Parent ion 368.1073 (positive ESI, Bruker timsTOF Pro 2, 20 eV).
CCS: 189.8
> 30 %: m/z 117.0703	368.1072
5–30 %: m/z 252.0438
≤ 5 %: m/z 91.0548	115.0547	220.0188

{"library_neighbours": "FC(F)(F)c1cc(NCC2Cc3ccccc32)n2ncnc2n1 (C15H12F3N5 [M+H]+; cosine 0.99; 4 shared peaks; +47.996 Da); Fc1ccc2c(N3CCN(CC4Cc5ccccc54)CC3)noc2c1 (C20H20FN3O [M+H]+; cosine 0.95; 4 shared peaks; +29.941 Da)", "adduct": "[M+H]+", "neutral_mass": "367.0991", "formula": "C19H17N3O3S", "smiles": "COC(=O)c1cc(C)nc2nc(SCC=Cc3ccccc3)[nH]c(=O)c12"}
